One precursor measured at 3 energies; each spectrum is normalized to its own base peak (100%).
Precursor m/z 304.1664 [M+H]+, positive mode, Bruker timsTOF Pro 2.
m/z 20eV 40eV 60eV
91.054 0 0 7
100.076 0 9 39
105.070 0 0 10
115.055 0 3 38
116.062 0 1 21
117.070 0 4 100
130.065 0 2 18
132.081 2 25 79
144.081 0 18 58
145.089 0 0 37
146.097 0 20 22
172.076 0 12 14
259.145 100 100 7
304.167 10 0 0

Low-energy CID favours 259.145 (C15H19N2O2+), whereas high-energy CID favours 117.070 (C9H9+).
{"formula": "C16H21N3O3", "smiles": "NC(=O)C1c2ccccc2CCN1CC(=O)N1CCOCC1", "name": "2-[2-(morpholin-4-yl)-2-oxoethyl]-1,2,3,4-tetrahydroisoquinoline-1-carboxamide"}
